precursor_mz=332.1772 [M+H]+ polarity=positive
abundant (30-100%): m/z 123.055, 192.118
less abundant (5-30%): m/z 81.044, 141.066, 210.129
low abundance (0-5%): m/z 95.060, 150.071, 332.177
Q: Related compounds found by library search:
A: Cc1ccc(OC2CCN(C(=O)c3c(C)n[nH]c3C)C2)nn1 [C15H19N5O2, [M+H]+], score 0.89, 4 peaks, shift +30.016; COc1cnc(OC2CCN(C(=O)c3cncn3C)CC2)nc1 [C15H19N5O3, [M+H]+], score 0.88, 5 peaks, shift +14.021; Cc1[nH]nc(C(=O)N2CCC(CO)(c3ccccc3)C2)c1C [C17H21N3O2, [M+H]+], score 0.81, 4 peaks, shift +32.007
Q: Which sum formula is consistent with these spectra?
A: C18H22FN3O2
Q: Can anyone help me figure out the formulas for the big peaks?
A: 210.129 C12H17FNO+; 192.118 C12H15FN+; 150.071 C9H9FN+; 123.055 C6H7N2O+; 81.044 C4H5N2+
Q: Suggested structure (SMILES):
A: O=C(CCc1cnc[nH]1)N1CCC(O)(Cc2ccccc2F)CC1
Q: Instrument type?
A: Orbitrap ID-X
Q: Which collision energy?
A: 30% (normalized)
